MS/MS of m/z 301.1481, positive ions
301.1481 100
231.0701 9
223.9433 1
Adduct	[M+H]+
Candidate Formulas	C16H20N4S (-0.1 ppm), C8H24N6O2S2 (+2.0 ppm), C11H23F2N2O3P (-2.0 ppm), C15H24O4S (+4.3 ppm), C14H27Cl2FO (-4.9 ppm); 16 CHNOPSFCl formulas within 5 ppm
Formula	C16H20N4S
Smiles	CC(C)CCSc1nnc(-c2c[nH]c3ccccc23)n1C
Instrument	Orbitrap ID-X
Collision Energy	NCE 20
